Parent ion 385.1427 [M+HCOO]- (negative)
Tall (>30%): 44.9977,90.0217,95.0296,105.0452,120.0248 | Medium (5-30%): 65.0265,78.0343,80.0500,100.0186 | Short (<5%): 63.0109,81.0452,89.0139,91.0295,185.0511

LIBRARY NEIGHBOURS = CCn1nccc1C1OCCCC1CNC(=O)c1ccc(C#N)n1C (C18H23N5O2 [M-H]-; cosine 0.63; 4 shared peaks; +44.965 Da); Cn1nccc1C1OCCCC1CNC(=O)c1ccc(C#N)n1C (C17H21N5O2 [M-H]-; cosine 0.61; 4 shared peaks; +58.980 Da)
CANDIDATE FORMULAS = C17H17FN6O (-0.9 ppm), C15H26ClFO5 (-2.3 ppm), C14H26F2N2OS2 (-2.8 ppm), C13H26Cl2N4O2 (+3.6 ppm); 30 CHNOPSFCl formulas within 5 ppm
FORMULA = C17H17FN6O
FRAGMENTS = 120.0248 C7H3FN-, 95.0296 C6H4F-, 80.0500 C5H6N-
RDBE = 12
SMILES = Cn1cc(-c2cn(C(C(=O)NC3CC3)c3ccc(F)cc3)nn2)cn1
INSTRUMENT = Orbitrap ID-X
COLLISION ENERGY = NCE 60
